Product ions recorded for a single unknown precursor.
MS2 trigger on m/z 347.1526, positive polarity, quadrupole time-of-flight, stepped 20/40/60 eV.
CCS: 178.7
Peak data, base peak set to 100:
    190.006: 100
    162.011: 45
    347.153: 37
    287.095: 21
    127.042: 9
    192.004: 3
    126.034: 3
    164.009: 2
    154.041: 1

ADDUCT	[M+H]+
FORMULA	C19H23ClN2O2
NAME	6-chloro-8-(4-propoxyazepane-1-carbonyl)quinoline
SMILES	CCCOC1CCCN(C(=O)c2cc(Cl)cc3cccnc23)CC1
